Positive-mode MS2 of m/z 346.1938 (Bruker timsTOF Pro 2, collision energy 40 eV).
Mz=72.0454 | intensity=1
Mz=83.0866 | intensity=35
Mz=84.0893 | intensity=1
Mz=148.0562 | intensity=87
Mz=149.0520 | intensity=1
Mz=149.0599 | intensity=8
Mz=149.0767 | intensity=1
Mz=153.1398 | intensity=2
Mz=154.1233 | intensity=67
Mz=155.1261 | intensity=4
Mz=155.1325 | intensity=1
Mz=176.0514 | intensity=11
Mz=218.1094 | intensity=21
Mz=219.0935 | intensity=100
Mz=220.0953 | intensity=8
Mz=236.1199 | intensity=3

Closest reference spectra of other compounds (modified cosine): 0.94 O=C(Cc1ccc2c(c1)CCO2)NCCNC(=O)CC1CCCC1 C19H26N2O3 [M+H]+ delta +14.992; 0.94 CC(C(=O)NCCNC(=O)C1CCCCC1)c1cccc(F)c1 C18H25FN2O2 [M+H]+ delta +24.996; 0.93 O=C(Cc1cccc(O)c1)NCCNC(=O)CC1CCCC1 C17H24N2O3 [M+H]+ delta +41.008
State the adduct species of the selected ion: [M+H]+
What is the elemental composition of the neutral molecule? C19H24FN3O2
Peak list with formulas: 219.0935 C12H12FN2O+; 154.1233 C9H16NO+; 148.0562 C9H7FN+
Putative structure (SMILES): O=C(Cc1c[nH]c2cc(F)ccc12)NCCNC(=O)C1CCCCC1
